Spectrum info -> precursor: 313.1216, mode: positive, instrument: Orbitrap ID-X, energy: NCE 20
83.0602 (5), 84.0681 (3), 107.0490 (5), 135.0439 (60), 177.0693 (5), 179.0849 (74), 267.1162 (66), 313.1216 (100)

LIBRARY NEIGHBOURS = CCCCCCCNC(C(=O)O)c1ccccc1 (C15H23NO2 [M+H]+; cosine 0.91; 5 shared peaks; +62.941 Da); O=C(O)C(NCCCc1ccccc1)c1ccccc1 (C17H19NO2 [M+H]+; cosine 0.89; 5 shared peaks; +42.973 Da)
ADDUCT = [M+H]+
FORMULA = C14H20N2O4S
FRAGMENTS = 267.1162 C13H19N2O2S+; 179.0849 C6H15N2O2S+; 177.0693 C6H13N2O2S+; 135.0439 C8H7O2+; 107.0490 C7H7O+
GROUPS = carboxylic acid; tertiary amine; sulfonamide; benzene ring; piperazine
SMILES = CCS(=O)(=O)N1CCN(C(C(=O)O)c2ccccc2)CC1
